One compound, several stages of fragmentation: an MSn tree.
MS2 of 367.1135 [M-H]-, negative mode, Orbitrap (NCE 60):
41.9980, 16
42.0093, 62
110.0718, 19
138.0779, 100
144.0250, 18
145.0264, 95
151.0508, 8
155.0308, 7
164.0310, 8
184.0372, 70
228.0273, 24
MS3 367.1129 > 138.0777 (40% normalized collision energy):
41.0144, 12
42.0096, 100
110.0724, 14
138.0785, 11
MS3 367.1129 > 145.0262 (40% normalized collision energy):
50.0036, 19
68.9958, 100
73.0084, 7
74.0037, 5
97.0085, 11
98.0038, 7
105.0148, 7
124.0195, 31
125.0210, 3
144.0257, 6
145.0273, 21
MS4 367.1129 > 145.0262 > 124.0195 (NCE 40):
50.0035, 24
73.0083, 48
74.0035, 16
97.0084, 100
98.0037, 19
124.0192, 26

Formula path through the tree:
C15H14F3N6O2- -(C10H6F3NO2)-> C5H8N5-
C15H14F3N6O2- -(C10H13F3O2)-> C5HN6-
Best-fit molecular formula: C15H15F3N6O2. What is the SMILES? O=C(NCC(=O)N1CCCC1c1nn[nH]n1)c1ccc(C(F)(F)F)cc1.
